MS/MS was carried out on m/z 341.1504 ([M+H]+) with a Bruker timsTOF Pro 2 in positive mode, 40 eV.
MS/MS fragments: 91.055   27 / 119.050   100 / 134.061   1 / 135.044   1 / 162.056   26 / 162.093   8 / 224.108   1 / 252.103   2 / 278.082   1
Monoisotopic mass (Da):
340.1423
Write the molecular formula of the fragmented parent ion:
C19H21N2O4+
Interpreted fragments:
162.056 C9H8NO2+; 119.050 C8H7O+; 91.055 C7H7+
The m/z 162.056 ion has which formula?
C9H8NO2+
Which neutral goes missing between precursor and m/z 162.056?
C10H13NO2
Diagnostic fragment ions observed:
91.055 = benzyl/tropylium
MolecularFormula:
C19H20N2O4
rdbe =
11
Can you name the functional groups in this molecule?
ester, amide, benzene ring, pyridine
Identified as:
[3-(dimethylcarbamoyl)phenyl]methyl 2-oxo-1H,2H,5H,6H,7H-cyclopenta[b]pyridine-3-carboxylate
Assigned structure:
CN(C)C(=O)c1cccc(COC(=O)c2cc3c([nH]c2=O)CCC3)c1
